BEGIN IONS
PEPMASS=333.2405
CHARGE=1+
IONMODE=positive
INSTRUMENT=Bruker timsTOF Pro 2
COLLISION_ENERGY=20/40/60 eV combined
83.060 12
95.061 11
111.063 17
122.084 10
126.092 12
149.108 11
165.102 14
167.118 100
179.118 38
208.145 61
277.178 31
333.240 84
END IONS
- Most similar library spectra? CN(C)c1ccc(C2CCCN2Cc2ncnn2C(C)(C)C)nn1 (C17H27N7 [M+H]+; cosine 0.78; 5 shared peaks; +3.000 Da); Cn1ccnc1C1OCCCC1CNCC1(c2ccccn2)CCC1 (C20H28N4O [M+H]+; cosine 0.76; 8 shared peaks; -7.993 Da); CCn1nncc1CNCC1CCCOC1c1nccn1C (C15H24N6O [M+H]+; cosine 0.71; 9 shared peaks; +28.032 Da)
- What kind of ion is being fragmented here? [M+H]+
- Which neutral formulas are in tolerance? C17H28N6O (+2.3 ppm), C15H33N4O2P (-2.7 ppm), C19H34F2S (-5.1 ppm); 14 CHNOPSFCl formulas within 10 ppm
- Elemental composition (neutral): C17H28N6O
- SMILES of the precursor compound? Cn1ccnc1C1OCCCC1CNCc1ncnn1C(C)(C)C
